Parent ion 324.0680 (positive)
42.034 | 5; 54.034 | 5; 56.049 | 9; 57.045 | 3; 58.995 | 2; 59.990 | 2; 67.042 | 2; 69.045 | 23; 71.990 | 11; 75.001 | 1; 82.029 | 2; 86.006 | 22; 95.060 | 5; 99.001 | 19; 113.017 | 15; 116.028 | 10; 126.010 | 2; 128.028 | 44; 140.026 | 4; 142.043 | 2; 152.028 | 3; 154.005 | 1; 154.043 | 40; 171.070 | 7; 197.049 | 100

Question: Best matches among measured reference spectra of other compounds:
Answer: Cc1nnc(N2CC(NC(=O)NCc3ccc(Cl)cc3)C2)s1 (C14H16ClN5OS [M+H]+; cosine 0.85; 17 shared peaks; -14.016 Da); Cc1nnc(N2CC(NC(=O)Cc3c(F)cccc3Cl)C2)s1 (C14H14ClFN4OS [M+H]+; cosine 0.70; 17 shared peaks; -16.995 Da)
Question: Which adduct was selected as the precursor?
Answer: [M+H]+
Question: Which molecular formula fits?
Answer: C13H14ClN5OS
Question: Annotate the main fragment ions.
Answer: 197.049 C7H9N4OS+; 154.043 C6H8N3S+; 128.028 C4H6N3S+
Question: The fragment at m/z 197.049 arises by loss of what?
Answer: C6H6ClN
Question: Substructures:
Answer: urea; benzene ring; aryl chloride
Question: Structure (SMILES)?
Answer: Cc1nnc(N2CC(NC(=O)Nc3cccc(Cl)c3)C2)s1
Question: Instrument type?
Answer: Orbitrap ID-X
Question: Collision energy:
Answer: 60% (normalized)
